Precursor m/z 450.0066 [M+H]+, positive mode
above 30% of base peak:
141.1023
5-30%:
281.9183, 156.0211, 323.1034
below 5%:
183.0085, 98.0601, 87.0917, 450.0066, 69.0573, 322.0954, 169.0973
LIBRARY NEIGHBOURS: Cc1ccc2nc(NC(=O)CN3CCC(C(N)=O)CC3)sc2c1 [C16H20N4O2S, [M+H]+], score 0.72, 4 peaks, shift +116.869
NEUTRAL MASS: 449.0003
FORMULA: C15H17ClIN3O3
FRAGMENTS: 323.1034 C15H18ClN3O3+; 281.9183 C7H6ClINO+; 156.0211 C7H7ClNO+; 141.1023 C7H13N2O+; 98.0601 C5H8NO+
SMILES: C=CC(=O)N1CCN(C(=O)CNc2cc(I)c(Cl)cc2O)CC1
NAME: K-Ras(G12C) inhibitor 12
INSTRUMENT: Orbitrap ID-X
COLLISION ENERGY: NCE 20%
